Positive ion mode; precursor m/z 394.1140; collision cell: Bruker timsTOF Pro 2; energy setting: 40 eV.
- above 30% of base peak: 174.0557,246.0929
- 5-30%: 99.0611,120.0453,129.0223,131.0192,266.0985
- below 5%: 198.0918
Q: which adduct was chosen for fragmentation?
[M+H]+
Elemental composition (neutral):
C19H18ClF2N3O2
Fragment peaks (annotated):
266.0985 C14H14F2NO2+, 246.0929 C14H13FNO2+, 198.0918 C13H12NO+, 174.0557 C10H8NO2+, 99.0611 C6H8F+
What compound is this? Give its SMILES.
O=C(Nc1ccc(Cl)cn1)c1ccccc1NC(=O)C1CCC(F)(F)CC1
